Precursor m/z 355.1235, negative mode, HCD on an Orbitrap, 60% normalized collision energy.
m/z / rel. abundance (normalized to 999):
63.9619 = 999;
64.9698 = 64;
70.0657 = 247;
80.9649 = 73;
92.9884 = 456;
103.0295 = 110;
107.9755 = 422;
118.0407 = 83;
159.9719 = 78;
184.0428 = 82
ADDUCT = [M-H]-
NEUTRAL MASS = 356.1307
PRECURSOR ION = C18H19N4O2S-
FRAGMENTS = 92.9884 CH3NO2S-; 70.0657 C4H8N-; 63.9619 O2S-
FORMULA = C18H20N4O2S
RDBE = 11
GROUPS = nitrile; sulfonamide; benzene ring; pyridine; pyrrolidine
SMILES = c1cc(C#N)ncc1N1CCC(N(C)S(=O)(=O)Cc2ccccc2)C1
